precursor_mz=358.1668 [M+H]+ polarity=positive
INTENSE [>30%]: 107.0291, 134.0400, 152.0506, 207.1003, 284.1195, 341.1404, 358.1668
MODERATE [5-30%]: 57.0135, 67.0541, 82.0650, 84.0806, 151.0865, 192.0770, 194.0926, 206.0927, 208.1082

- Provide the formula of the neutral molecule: C18H20FN5O2
- Major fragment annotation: 341.1404 C18H18FN4O2+, 284.1195 C16H15FN3O+, 208.1082 C10H14N3O2+, 207.1003 C10H13N3O2+, 206.0927 C10H12N3O2+, 134.0400 C8H5FN+, 107.0291 C7H4F+, 84.0806 C5H10N+
- Detected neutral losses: H3N (ammonia) to 341.1404
- Which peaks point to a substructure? 84.0806 = tetrahydropyridinium (piperidine type)
- Determine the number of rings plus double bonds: 11
- To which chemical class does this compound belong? Benzene and substituted derivatives / Benzonitriles
- Compound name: Trelagliptin
- Structure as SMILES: NC1CCCN(c2cc(=O)n(C)c(=O)n2Cc2cc(F)ccc2C#N)C1
- MS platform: Orbitrap ID-X, MSn scans merged into one pseudo-MS2
- CE: NCE 20/30/40/60 merged
